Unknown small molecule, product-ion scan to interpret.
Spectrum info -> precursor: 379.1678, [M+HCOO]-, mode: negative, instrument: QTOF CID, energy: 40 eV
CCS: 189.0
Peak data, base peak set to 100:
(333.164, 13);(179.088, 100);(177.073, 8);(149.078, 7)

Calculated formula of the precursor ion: C19H24FN2O5-
What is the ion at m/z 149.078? C10H10F-
What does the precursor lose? CH2O2 (formic acid from the adduct) to 333.164
Molecular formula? C18H23FN2O3
Present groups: amide; lactam; benzene ring; aryl fluoride
Tentative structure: CN1CC(C(=O)NCC2(c3cccc(F)c3)CCOCC2)CC1=O
